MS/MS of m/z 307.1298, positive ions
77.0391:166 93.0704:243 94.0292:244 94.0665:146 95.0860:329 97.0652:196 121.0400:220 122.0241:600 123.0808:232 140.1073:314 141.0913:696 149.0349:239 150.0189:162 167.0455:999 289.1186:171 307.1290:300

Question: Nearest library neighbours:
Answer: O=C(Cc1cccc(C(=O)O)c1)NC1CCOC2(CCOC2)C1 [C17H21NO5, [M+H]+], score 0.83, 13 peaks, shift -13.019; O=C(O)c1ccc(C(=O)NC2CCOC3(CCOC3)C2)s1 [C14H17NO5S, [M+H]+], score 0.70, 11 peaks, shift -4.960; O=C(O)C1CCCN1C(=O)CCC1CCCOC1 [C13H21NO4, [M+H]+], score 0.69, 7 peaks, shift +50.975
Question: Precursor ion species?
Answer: [M+H]+
Question: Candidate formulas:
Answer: C16H22N2S2 (+0.3 ppm), C8H15F5N6O (-0.7 ppm), C16H14N6O (-1.3 ppm), C15H18N2O5 (+3.1 ppm), C8H18F4N6S (-8.0 ppm); 40 CHNOPSFCl formulas within 10 ppm
Question: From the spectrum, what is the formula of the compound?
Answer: C15H18N2O5
Question: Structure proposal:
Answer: O=C(O)c1cccc(C(=O)NC2CCOC3(CCOC3)C2)n1
Question: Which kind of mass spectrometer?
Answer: Bruker timsTOF Pro 2
Question: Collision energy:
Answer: stepped 20/40/60 eV
Question: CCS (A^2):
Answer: 177.6
